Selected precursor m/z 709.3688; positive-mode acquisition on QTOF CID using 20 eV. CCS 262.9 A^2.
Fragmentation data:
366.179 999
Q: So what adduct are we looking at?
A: [2M+Na]+
Q: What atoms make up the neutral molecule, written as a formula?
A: C19H25N3O3
Q: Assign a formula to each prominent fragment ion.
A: 366.179 C19H25N3NaO3+
